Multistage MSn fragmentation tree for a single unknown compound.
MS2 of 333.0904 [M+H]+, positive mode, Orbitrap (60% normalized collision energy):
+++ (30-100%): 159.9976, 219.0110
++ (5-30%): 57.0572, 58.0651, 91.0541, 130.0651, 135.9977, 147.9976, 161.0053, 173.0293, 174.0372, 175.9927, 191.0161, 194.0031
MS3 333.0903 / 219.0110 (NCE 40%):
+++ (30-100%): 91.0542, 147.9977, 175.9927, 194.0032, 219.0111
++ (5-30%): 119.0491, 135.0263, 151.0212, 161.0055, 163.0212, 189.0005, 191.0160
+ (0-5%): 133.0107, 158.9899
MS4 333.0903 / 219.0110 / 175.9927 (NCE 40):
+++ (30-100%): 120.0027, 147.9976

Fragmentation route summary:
C16H17N2O4S+, minus C5H10N2O gives C11H7O3S+, minus C2H3O gives C9H4O2S+
Q: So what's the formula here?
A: C16H16N2O4S
Q: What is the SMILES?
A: N1(C(=O)c2cc3c(C(=O)OC)cccc3s2)CC(=O)NC(C)C1
